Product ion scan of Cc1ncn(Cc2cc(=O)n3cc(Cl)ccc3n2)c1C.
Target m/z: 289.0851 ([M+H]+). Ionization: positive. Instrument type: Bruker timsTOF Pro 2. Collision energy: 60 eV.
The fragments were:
111.9953 (100)
139.0063 (70)
165.0219 (48) = C8H6ClN2+
95.0607 (19) = C5H7N2+
76.0191 (15) = C5H2N+
109.0766 (15) = C6H9N2+
97.0764 (12) = C5H9N2+
133.0764 (7) = C8H9N2+
81.0456 (5) = C4H5N2+
138.0115 (5)
103.0298 (3)
137.0717 (3)
77.0396 (3)
135.0802 (3)
132.0685 (3) = C8H8N2+
129.0454 (3) = C8H5N2+
